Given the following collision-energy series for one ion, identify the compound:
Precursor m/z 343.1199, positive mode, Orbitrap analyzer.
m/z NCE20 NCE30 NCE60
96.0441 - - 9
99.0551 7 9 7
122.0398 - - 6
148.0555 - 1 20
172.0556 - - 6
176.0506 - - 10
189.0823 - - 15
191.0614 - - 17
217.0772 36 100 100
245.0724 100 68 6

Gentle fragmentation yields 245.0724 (C13H10FN2O2+) as the main ion, while stronger fragmentation makes 217.0772 (C12H10FN2O+) the main ion.
ADDUCT	[M+H]+
FORMULA	C17H15FN4O3
SMILES	Cc1cc(NC(=O)C(C)n2nc(-c3ccc(F)cc3)ccc2=O)on1
